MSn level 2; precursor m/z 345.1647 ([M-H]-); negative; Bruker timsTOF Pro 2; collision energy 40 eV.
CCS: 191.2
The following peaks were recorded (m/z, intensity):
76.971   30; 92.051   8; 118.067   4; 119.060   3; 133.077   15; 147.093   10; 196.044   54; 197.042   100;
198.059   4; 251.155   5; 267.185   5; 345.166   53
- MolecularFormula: C19H26N2O2S
- What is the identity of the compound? N-[3-(1-{[(2,4,5-trimethylphenyl)methyl]amino}ethyl)phenyl]methanesulfonamide
- Annotated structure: Cc1cc(C)c(CNC(C)c2cccc(NS(C)(=O)=O)c2)cc1C
